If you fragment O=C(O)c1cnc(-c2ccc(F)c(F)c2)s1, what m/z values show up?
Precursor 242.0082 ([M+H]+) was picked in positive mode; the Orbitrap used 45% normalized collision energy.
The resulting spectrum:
* 57.9871|3
* 58.9949|100
* 140.0306|6
* 156.9918|17
* 196.0020|3 = C9H4F2NS+
* 198.0183|46 = C9H6F2NS+
* 242.0081|11 = C10H6F2NO2S+
